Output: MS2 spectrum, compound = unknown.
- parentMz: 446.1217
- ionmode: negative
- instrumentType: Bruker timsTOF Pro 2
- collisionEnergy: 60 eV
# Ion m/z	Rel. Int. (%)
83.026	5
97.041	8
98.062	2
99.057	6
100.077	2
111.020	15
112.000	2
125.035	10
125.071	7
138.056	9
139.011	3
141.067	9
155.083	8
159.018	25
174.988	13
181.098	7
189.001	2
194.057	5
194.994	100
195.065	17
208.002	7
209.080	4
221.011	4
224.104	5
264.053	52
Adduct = [M-H]-
Formula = C18H21ClF3N5O3
Groups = amide; imide; urea; pyridine; piperazine; trifluoromethyl; aryl chloride
Smiles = CCC1(C)NC(=O)N(CC(=O)N2CCN(c3ncc(C(F)(F)F)cc3Cl)CC2)C1=O
